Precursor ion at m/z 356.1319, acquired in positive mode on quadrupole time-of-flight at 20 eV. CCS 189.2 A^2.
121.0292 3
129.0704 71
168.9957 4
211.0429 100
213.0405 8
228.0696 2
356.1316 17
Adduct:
[M+H]+
Formula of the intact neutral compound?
C20H21NO3S
Molecular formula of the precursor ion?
C20H22NO3S+
Identify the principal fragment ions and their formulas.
211.0429 C10H11O3S+, 168.9957 C7H5O3S+, 129.0704 C10H9+
SMILES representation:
CC(C)S(=O)(=O)c1ccc(C(=O)NC2C3Cc4ccccc4C32)cc1
